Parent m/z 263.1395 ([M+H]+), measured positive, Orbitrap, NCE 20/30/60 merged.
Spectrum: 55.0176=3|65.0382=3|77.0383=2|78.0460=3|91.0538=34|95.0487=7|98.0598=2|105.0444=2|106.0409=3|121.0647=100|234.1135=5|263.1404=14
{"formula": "C14H18N2O3", "groups": "amide; lactam; methoxy; benzene ring", "smiles": "COc1cccc(CNC(=O)C2CCC(=O)NC2)c1"}
